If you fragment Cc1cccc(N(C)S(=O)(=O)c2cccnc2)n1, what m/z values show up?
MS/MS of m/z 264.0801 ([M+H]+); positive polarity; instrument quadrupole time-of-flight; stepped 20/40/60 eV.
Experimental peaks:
92.0507;7,
93.0584;75,
94.0662;60,
121.0771;35,
122.0848;100,
200.1193;5,
264.0813;67
